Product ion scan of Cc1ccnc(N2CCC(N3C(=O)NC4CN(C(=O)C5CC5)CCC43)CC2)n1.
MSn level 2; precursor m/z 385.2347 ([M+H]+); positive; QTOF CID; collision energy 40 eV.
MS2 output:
122.072 66
148.088 19
174.103 2
176.119 100
276.171 3
385.236 14
Collision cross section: 180.4
